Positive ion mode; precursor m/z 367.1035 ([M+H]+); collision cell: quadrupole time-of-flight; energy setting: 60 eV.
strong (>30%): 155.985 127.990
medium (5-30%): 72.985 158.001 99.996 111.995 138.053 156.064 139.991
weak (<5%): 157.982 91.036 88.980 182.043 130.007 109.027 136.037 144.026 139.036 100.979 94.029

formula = C15H18ClF3N2O3
smiles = CC(C)COc1ncc(C(=O)N2CCC(O)(C(F)(F)F)C2)cc1Cl
